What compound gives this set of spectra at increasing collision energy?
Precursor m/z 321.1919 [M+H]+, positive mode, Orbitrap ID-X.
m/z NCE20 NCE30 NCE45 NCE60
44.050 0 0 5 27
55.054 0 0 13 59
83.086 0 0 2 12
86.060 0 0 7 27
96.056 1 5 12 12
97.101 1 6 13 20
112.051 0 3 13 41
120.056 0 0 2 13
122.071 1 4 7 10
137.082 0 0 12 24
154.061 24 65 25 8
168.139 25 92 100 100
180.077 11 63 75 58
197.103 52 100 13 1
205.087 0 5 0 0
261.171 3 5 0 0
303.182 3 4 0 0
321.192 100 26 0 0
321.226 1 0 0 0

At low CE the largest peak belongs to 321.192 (C16H25N4O3+); by high CE, 168.139 (C10H18NO+) is largest.
1. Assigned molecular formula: C16H24N4O3
2. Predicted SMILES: COC(=O)c1nccc(NCCNC(=O)CC2CCCCC2)n1
